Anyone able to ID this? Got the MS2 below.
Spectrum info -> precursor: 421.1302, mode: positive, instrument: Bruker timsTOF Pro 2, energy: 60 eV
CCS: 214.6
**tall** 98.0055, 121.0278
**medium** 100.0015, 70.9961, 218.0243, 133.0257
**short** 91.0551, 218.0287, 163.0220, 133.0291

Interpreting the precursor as [M+Na]+ gives M = 421.1302 - 22.9892, i.e. 398.1410 Da.
Formula: C20H22N4O3S, -0.7 ppm, RDBE 12 (one of 151 candidates at 10 ppm).
Diagnostic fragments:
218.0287 C11H8NO2S+, loss of C9H14N3NaO
121.0278 C7H5O2+, loss of C13H17N4NaOS
98.0055 C4H4NS+, loss of C16H18N3NaO3
91.0551 C7H7+, loss of C13H15N4NaO3S
Conclusion: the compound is Cc1nc(C2(NC(=O)c3ccc(OCc4cscn4)cc3)CCCCC2)no1, formula C20H22N4O3S.
